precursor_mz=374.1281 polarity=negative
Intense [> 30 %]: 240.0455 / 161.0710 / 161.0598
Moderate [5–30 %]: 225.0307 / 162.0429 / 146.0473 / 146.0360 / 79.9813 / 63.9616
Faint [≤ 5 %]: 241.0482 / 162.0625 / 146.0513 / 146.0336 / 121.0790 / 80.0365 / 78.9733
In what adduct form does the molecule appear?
[M-H]-
Empirical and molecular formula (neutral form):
C17H21N5O3S
Determine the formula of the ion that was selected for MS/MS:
C17H20N5O3S-
Hydrogen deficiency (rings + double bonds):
10
Please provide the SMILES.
Cn1c(=O)n(C)c2cc(S(=O)(=O)NCC3CCn4ccnc4C3)ccc21
Instrument:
Bruker timsTOF Pro 2
CE:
60 eV
CCS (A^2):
194.3
